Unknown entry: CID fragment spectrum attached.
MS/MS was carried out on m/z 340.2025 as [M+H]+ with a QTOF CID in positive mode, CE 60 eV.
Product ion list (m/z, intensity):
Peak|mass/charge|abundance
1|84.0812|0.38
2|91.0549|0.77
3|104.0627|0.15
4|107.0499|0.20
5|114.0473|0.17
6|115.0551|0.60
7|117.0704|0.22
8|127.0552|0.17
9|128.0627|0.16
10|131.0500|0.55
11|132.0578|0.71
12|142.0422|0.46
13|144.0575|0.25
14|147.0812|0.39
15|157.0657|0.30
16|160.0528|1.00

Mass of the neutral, [M+H]+ basis: 340.2025 - 1.0073 = 339.1952 Da
29 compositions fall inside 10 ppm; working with C20H25N3O2 (+1.6 ppm; RDBE 10).
MS2 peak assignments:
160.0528 C8H6N3O+, loss of C12H20O
132.0578 C7H6N3+, loss of C13H20O2
131.0500 C9H7O+, loss of C11H19N3O
115.0551 C9H7+, loss of C11H19N3O2
91.0549 C7H7+, loss of C13H19N3O2; benzyl/tropylium
Identified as COc1ccc(C2CC2C(=O)N2CCCC2Cn2cc(C)cn2)cc1 (molecular formula C20H25N3O2).
